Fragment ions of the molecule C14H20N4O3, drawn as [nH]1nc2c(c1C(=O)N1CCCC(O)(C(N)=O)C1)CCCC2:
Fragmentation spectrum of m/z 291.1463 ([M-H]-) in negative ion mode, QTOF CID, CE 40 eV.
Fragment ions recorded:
121.077	28	C7H9N2-
125.072	12	C6H9N2O-
149.073	2	C8H9N2O-
163.088	3	C9H11N2O-
164.083	4	C8H10N3O-
228.114	3	C13H14N3O-
230.129	7	C13H16N3O-
246.125	100	C13H16N3O2-
273.136	22	C14H17N4O2-
